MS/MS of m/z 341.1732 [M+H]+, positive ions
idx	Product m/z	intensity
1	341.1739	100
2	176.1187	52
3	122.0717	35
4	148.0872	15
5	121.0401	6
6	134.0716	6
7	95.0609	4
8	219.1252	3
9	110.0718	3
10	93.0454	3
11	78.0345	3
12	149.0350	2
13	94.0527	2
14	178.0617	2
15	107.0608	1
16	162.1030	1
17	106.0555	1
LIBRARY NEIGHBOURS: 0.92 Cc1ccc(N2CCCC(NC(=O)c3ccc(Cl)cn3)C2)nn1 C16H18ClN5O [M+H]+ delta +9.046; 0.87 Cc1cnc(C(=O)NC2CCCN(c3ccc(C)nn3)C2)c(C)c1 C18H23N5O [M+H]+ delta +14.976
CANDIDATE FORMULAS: C17H20N6O2 (+3.4 ppm), C14H21F5N4 (-8.0 ppm), C10H25FN8S2 (+9.3 ppm); 48 CHNOPSFCl formulas within 10 ppm
FORMULA: C17H20N6O2
PRECURSOR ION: C17H21N6O2+
FRAGMENTS: 176.1187 C10H14N3+, 148.0872 C8H10N3+, 122.0717 C6H8N3+
GROUPS: amide, pyridine, pyrrolidine
SMILES: Cc1ccc(NCC2CCCN2C(=O)c2ccc(C(N)=O)cn2)nn1
INSTRUMENT: Bruker timsTOF Pro 2
COLLISION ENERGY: 20/40/60 eV combined
CCS: 186.7
